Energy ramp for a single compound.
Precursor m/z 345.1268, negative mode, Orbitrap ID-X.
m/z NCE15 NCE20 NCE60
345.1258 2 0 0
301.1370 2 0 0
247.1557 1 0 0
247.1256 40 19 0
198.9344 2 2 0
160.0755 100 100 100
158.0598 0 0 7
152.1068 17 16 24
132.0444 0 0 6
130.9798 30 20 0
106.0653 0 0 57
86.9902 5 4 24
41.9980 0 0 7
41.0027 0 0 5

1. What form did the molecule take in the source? [M-H]-
2. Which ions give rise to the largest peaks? 160.0755 C10H10NO-, 152.1068 C9H14NO-, 130.9798 C4H3O3S-, 106.0653 C7H8N-, 86.9902 C3H3OS-
3. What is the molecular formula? C18H22N2O3S
4. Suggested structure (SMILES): C1(CC(=O)O)SC(=Nc2ccc(C)cc2)N(C2CCCCC2)C1=O
